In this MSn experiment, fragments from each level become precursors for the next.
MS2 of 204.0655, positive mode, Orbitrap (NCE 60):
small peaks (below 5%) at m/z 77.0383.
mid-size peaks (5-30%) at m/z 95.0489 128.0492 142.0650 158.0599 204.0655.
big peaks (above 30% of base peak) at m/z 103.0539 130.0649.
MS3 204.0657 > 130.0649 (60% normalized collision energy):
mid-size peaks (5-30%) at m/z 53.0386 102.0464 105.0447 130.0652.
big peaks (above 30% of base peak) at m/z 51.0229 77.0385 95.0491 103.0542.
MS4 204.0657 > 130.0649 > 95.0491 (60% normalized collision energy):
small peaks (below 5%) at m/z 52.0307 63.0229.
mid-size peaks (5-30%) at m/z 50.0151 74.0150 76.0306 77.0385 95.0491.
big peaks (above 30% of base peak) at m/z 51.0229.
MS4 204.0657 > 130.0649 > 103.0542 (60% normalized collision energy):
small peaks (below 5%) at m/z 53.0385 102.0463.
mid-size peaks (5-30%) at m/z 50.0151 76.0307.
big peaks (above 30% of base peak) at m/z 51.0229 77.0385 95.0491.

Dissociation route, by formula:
C11H10NO3+ -(C2H2O3)-> C9H8N+ -(CHN)-> C8H7+
ADDUCT	[M+H]+
FORMULA	C11H9NO3
SMILES	Cc1cccc2c(=O)c(C(=O)O)c[nH]c12
